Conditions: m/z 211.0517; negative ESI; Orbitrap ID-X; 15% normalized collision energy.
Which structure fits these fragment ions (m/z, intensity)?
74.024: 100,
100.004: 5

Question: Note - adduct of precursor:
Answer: [M-H]-
Question: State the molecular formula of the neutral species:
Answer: C9H9FN2O3
Question: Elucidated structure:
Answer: O=C(O)CNC(=O)Nc1ccccc1F
